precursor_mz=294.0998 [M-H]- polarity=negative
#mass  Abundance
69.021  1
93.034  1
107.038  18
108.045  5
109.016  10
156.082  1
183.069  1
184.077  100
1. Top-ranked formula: C15H13N5O2
2. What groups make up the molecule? amide; benzene ring
3. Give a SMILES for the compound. O=C(Cn1cnnn1)Nc1ccccc1Oc1ccccc1
4. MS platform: Bruker timsTOF Pro 2
5. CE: 40 eV
6. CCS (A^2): 165.9
